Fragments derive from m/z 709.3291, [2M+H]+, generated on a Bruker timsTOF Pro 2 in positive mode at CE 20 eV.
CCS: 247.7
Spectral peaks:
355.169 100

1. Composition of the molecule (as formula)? C18H19FN6O
